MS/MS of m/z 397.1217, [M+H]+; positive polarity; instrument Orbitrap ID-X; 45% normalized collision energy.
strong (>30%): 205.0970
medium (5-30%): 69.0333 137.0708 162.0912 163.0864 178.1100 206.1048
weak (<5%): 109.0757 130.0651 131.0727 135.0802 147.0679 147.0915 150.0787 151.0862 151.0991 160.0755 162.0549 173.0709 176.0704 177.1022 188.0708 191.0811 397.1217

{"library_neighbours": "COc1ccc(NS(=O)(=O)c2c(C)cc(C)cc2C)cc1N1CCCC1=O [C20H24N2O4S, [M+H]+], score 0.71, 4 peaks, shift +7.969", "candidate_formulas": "C21H20N2O4S (+0.1 ppm), C15H23Cl2FN4O3 (+3.3 ppm), C11H27ClFN4O4PS (-4.8 ppm); 92 CHNOPSFCl formulas within 5 ppm", "formula": "C21H20N2O4S", "groups": "lactam, methoxy, aniline nitrogen, sulfonamide, benzene ring", "smiles": "O=S(=O)(Nc1ccc(N2CCCC2=O)c(OC)c1)c1ccc2ccccc2c1"}
